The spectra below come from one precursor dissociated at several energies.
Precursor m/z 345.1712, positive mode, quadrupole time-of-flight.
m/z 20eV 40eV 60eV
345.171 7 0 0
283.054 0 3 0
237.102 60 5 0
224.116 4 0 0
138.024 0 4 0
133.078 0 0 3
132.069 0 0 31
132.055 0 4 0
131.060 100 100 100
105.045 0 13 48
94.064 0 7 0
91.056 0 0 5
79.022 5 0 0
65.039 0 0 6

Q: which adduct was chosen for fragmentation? [M+H]+
Main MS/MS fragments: 237.102 C15H13N2O+, 132.069 C8H8N2+, 131.060 C8H7N2+, 105.045 C6H5N2+
Elemental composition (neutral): C21H20N4O
Proposed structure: c1cncc(CNCc2ccc(OCc3cn4ccccc4n3)cc2)c1
